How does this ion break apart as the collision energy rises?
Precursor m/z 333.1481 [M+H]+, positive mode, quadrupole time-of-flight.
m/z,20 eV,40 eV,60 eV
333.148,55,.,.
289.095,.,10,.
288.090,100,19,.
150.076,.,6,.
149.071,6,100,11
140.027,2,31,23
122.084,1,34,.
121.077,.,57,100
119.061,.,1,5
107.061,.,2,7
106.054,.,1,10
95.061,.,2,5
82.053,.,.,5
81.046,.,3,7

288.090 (C15H15ClN3O+) is most intense at low collision energy but is overtaken by 121.077 (C7H9N2+) at high collision energy.
Write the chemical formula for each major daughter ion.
288.090 C15H15ClN3O+; 149.071 C8H9N2O+; 140.027 C7H7ClN+; 122.084 C7H10N2+; 121.077 C7H9N2+
Chemical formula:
C17H21ClN4O
Tentative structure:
CN(C)Cc1ccc(NC(=O)C2CCc3nccn3C2)cc1Cl
Name:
N-{3-chloro-4-[(dimethylamino)methyl]phenyl}-5H,6H,7H,8H-imidazo[1,2-a]pyridine-6-carboxamide
